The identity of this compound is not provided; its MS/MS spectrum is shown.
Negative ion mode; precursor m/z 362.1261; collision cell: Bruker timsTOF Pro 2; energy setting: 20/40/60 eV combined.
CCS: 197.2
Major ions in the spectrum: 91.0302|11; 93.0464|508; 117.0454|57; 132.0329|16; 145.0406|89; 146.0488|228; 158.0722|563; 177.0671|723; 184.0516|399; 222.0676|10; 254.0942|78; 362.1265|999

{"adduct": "[M-H]-", "neutral_mass": "363.1331", "precursor_ion": "C19H16N5O3-", "fragments": "184.0516 C10H6N3O-, 177.0671 C9H9N2O2-, 158.0722 C9H8N3-, 145.0406 C8H5N2O-, 117.0454 C7H5N2-, 93.0464 C5H5N2-", "formula": "C19H17N5O3", "rdbe": "14", "groups": "amide; methoxy; benzene ring; pyridine; pyrazole", "smiles": "COCc1nc2cc(NC(=O)c3cnn(-c4ccccn4)c3C)ccc2o1"}
